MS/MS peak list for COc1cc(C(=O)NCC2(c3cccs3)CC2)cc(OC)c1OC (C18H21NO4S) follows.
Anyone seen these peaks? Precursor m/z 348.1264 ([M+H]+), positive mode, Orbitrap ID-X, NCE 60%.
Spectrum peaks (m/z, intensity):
195.0650	100	C10H11O4+
185.0807	16
167.0702	18	C9H11O3+
154.0621	13	C8H10O3+
152.0465	85	C8H8O3+
139.0751	52	C8H11O2+
124.0516	44	C7H8O2+
122.0359	24	C7H6O2+
109.0645	24	C7H9O+
109.0104	34	C6H5S+
97.0103	18	C5H5S+
96.0566	22
95.0488	27
81.0695	16
81.0332	28	C5H5O+
79.0539	38
